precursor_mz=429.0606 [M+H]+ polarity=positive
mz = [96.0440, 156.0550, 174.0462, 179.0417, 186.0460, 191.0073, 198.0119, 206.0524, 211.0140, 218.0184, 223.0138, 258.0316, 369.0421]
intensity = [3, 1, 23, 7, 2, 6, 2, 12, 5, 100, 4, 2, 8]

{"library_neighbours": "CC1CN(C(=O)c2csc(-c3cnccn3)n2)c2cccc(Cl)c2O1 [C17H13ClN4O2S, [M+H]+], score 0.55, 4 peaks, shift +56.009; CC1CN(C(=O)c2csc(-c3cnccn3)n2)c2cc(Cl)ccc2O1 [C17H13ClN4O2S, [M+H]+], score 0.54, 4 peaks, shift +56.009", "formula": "C18H10F6N4S", "fragments": "369.0421 C18H8F3N4S+; 223.0138 C10H5F2N2S+", "smiles": "FC(F)(F)c1nc2ccccn2c1-c1csc(Nc2ccc(C(F)(F)F)cc2)n1", "name": "Antitumor Compound 1", "instrument": "Orbitrap ID-X", "collision_energy": "60% (normalized)"}
